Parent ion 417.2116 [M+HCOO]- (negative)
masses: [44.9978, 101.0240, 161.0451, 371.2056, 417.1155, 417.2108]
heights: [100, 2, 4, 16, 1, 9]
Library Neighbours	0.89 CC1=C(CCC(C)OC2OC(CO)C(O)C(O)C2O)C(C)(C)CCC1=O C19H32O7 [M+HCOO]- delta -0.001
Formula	C19H32O7
Fragments	371.2056 C19H31O7-; 161.0451 C6H9O5-; 44.9978 CHO2-
Neutral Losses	CH2O2 (formic acid from the adduct) to 371.2056
Np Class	Terpenoids / Apocarotenoids / Apocarotenoids(ε-)
Smiles	OC1C(O)C(CO)OC(OC(C)CCC2C(C)=CC(=O)CC2(C)C)C1O
Name	3,5,5-Trimethyl-4-[3-(beta-D-glucopyranosyloxy)butyl]-2-cyclohexene-1-one
Reported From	Epimedium sagittatum, Epimedium grandiflorum
Instrument	Orbitrap ID-X
Collision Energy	20% (normalized)
